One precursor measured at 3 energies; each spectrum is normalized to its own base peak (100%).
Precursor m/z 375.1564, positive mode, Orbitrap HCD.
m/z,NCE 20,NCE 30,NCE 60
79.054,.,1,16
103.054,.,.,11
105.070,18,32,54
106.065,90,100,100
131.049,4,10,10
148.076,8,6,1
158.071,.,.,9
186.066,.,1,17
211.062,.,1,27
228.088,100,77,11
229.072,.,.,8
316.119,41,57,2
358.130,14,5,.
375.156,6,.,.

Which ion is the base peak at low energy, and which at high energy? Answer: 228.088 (C11H10N5O+) and 106.065 (C7H8N+), respectively.
Question: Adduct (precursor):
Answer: [M+H]+
Question: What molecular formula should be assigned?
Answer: C20H18N6O2
Question: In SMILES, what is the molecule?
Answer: NC(=O)CC(Nc1nc2c(cnn2-c2ccccc2)c(=O)[nH]1)c1ccccc1
